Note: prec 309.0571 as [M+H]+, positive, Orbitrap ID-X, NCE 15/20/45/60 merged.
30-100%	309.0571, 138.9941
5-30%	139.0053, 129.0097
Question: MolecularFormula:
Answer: C13H13ClN4OS
Question: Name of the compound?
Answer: 8-(4-chlorobenzoyl)-5,6,7,8-tetrahydro[1,2,4]triazolo[4,3-a]pyrimidin-3-yl methyl sulfide
Question: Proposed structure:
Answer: CSc1nnc2n1CCCN2C(=O)c1ccc(Cl)cc1
